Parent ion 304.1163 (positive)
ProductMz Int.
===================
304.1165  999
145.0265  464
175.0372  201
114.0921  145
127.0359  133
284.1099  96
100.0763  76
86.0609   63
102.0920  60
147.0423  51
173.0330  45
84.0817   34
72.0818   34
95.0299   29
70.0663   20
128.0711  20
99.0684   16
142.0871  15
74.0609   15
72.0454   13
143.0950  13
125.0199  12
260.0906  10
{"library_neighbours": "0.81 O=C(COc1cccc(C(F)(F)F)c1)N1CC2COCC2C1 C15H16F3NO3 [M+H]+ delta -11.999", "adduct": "[M+H]+", "candidate_formulas": "C14H16F3NO3 (+2.6 ppm), C10H15F2N7S (+4.1 ppm), C7H22ClN7S2 (+7.8 ppm), C17H21NS2 (-8.3 ppm), C12H16ClF2N5 (+9.2 ppm); 42 CHNOPSFCl formulas within 10 ppm", "formula": "C14H16F3NO3", "fragments": "284.1099 C14H16F2NO3+; 175.0372 C8H6F3O+; 145.0265 C7H4F3+; 127.0359 C7H5F2+; 114.0921 C6H12NO+; 102.0920 C5H12NO+; 100.0763 C5H10NO+; 86.0609 C4H8NO+", "neutral_losses": "FH (hydrogen fluoride) to 284.1099", "groups": "amide, benzene ring, trifluoromethyl", "smiles": "O=C(COc1cccc(C(F)(F)F)c1)N1CCCOCC1", "instrument": "Bruker timsTOF Pro 2", "collision_energy": "stepped 20/40/60 eV", "ccs": "168.3"}
